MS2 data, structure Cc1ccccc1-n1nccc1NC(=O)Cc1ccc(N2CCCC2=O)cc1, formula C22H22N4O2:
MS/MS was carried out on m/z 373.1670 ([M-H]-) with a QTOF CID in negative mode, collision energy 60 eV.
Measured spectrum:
200.072:100[C12H10NO2-] 174.093:83[C11H12NO-] 131.038:78 145.052:73 104.051:45[C7H6N-] 173.085:34 132.045:29[C8H6NO-] 144.046:20[C9H6NO-]
Ion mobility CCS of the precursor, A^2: 194.7
